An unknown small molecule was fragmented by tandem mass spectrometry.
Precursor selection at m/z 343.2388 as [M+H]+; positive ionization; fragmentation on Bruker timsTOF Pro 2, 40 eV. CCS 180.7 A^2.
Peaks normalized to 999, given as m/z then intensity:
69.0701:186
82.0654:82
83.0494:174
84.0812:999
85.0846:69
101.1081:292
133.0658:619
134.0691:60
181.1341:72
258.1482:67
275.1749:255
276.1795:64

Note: [M+H]+ assumed; M = 343.2388 - 1.0073 = 342.2315 Da.
Formula: C21H30N2O2, +2.3 ppm, RDBE 8 (one of 21 candidates at 10 ppm).
With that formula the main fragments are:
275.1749 C16H23N2O2+, loss of isoprene (C5H8)
258.1482 C16H20NO2+, loss of C5H11N
181.1341 C10H17N2O+, loss of C11H14O
133.0658 C9H9O+, loss of C12H22N2O
101.1081 C5H13N2+, loss of C16H18O2
84.0812 C5H10N+, loss of C16H21NO2; tetrahydropyridinium (piperidine type)
83.0494 C5H7O+, loss of C16H24N2O
82.0654 C5H8N+, loss of C16H23NO2
69.0701 C5H9+, loss of C16H22N2O2; prenyl cation
It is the C21H30N2O2 compound drawn as c12ccccc1OCCC2CC(=O)NC1CCN(CC=C(C)C)CC1.
